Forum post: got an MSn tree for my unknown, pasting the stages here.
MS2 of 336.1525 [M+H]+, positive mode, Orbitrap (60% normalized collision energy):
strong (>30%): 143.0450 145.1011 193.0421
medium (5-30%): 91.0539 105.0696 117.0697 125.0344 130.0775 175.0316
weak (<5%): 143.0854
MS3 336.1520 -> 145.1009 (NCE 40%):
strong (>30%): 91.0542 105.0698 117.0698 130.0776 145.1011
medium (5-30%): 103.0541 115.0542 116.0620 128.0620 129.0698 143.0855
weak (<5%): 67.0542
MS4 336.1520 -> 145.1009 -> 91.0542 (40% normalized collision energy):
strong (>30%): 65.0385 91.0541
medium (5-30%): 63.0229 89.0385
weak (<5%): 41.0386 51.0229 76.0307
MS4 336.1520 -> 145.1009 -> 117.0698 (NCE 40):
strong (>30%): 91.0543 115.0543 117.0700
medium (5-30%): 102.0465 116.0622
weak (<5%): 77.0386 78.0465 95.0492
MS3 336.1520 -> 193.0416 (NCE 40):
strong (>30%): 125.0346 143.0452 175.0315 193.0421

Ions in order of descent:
C17H20F2N3O2+ -(C6H7F2N3O2)-> C11H13+ -(C4H6)-> C7H7+
C17H20F2N3O2+ -(C6H7F2N3O2)-> C11H13+ -(C2H4)-> C9H9+
C17H20F2N3O2+ -(C8H14FN)-> C9H6FN2O2+
{"formula": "C17H19F2N3O2", "smiles": "Cn1nc(C(=O)NC2(C)CCCc3ccccc32)cc1OC(F)F"}
